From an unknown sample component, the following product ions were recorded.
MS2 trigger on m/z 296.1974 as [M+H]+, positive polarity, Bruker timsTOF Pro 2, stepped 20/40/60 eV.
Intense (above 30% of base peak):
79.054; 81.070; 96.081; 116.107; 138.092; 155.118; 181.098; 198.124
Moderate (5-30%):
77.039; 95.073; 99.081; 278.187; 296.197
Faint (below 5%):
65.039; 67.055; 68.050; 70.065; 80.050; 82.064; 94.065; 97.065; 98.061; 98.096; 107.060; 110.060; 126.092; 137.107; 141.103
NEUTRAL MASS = 295.1896
FORMULA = C15H25N3O3
SMILES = Cc1noc(C)c1C(C)CNC(=O)NC1(CCO)CCC1
NAME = 1-[2-(3,5-dimethyl-1,2-oxazol-4-yl)propyl]-3-[1-(2-hydroxyethyl)cyclobutyl]urea
